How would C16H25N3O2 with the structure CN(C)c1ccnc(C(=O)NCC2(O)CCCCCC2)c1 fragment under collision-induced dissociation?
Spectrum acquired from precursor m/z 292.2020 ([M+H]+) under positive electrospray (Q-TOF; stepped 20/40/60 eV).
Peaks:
BEGIN PEAKS
67.0553 , 4 <C5H7+>;
79.0427 , 5 <C5H5N+>;
94.0656 , 5 <C6H8N+>;
106.0532 , 9 <C6H6N2+>;
109.1017 , 5 <C8H13+>;
121.0768 , 72 <C7H9N2+>;
149.0717 , 7 <C8H9N2O+>;
166.0982 , 42 <C8H12N3O+>;
167.0926 , 5;
256.1816 , 6 <C16H22N3+>;
274.1926 , 100 <C16H24N3O+>;
292.2028 , 11 <C16H26N3O2+>
END PEAKS
CCS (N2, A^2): 176.0
